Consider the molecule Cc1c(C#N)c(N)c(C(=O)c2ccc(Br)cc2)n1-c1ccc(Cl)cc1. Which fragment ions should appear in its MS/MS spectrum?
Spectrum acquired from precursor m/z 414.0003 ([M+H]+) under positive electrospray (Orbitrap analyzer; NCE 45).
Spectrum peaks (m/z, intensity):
Strong, 30-100% | 182.944 [C7H4BrO+] 223.074 [C13H9N3O+]
Medium, 5-30% | 258.043 [C13H9ClN3O+]
Weak, 0-5% | 414.002 [C19H14BrClN3O+]
